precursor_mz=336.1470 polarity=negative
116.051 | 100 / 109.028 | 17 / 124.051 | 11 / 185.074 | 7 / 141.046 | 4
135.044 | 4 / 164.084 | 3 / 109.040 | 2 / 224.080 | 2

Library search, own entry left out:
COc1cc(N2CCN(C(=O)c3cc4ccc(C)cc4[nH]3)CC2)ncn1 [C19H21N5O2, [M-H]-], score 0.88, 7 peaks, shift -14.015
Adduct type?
[M-H]-
What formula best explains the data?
C18H19N5O2
In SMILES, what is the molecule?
COc1cc(N2CCN(C(=O)c3cc4ccccc4[nH]3)CC2)ncn1
Substance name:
2-[4-(6-methoxypyrimidin-4-yl)piperazine-1-carbonyl]-1H-indole
MS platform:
Bruker timsTOF Pro 2
Collision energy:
40 eV
Collision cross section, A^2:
188.4
